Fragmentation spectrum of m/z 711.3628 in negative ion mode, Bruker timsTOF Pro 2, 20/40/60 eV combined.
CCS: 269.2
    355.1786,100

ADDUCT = [2M-H]-
NEUTRAL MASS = 356.1848
FORMULA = C19H24N4O3
FRAGMENTS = 355.1786 C19H23N4O3-
GROUPS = amide; benzene ring; pyrazole
SMILES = CC(CC(=O)NC1CC(NC(=O)c2cc(O)n(C)n2)C1)c1ccccc1
